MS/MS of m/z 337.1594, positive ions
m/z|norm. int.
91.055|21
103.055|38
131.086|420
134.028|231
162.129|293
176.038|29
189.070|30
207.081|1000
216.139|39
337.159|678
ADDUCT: [M+H]+
NEUTRAL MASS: 336.1508
FORMULA: C17H24N2O3S
GROUPS: amide, sulfonamide, benzene ring
SMILES: CN(CC1(c2ccccc2)CC1)C(=O)CCN1CCCS1(=O)=O
NAME: 3-(1,1-dioxo-1lambda6,2-thiazolidin-2-yl)-N-methyl-N-[(1-phenylcyclopropyl)methyl]propanamide
INSTRUMENT: Bruker timsTOF Pro 2
COLLISION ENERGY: 20 eV
CCS: 174.4
